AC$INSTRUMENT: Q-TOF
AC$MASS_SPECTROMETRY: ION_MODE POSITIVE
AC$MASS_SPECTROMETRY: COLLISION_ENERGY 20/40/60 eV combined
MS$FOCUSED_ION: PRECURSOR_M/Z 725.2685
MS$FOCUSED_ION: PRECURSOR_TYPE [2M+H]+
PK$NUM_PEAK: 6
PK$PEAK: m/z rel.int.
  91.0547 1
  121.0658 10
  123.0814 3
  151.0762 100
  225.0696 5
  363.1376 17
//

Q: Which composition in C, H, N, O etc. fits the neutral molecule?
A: C18H22N2O4S
Q: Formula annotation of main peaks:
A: 363.1376 C18H23N2O4S+; 151.0762 C9H11O2+; 121.0658 C8H9O+
Q: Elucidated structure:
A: COc1ccc(OC)c(CNc2cccc(S(=O)(=O)NC3CC3)c2)c1
